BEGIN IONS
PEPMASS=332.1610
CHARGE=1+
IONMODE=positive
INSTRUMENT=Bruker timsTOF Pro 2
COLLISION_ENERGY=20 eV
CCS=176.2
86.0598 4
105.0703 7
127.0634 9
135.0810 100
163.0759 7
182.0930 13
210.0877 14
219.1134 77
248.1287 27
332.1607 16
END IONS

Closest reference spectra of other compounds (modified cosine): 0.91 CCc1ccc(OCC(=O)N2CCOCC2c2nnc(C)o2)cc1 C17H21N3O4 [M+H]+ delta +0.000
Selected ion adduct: [M+H]+
Candidate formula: C17H21N3O4
Product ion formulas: 248.1287 C14H18NO3+, 210.0877 C9H12N3O3+, 182.0930 C8H12N3O2+, 135.0810 C9H11O+, 127.0634 C6H9NO2+
Functional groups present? amide, benzene ring, morpholine
Inferred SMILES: Cc1nnc(C2COCCN2C(=O)COc2c(C)cccc2C)o1
